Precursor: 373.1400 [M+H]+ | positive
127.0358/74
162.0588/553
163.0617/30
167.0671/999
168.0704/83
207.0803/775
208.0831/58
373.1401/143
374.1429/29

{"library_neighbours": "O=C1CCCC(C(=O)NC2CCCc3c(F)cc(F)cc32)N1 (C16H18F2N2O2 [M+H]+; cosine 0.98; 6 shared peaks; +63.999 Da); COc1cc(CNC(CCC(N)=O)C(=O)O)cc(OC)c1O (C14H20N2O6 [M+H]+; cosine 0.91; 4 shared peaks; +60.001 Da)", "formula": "C17H22F2N2O3S", "smiles": "CN(CC(=O)NC1(c2c(F)cccc2F)CCC1)C1CCS(=O)(=O)C1", "instrument": "Bruker timsTOF Pro 2", "collision_energy": "20 eV", "ccs": "183.0"}
